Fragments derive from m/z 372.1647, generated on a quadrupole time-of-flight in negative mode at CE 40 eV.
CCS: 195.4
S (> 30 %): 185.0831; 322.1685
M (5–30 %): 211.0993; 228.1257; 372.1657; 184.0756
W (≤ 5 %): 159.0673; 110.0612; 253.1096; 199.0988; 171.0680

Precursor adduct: [M-H]-
What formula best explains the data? C19H21F2N5O
Annotated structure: O=C(N1CCN(c2cc(-c3cccnc3)n[nH]2)CC1)C12CCCC1C2(F)F
